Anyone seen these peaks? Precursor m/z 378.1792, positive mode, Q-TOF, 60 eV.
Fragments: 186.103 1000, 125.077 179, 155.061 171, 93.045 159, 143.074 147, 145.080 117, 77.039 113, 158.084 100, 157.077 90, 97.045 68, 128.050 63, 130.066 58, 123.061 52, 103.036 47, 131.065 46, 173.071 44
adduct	[M+H]+
formula	C20H22F3N3O
name	N-methyl-N-(6-phenylpyridazin-3-yl)-2-[4-(trifluoromethyl)cyclohexyl]acetamide
smiles	CN(C(=O)CC1CCC(C(F)(F)F)CC1)c1ccc(-c2ccccc2)nn1
